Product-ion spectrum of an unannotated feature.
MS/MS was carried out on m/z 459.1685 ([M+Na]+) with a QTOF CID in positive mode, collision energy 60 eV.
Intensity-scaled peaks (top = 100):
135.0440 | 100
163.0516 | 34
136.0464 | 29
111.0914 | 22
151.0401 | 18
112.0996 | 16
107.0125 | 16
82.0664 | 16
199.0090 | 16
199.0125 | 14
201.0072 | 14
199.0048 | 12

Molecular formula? C20H28N4O5S. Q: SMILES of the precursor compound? CC(C)(C)c1nc(CN2CCCN(S(=O)(=O)c3ccc4c(c3)OCCO4)CC2)no1.
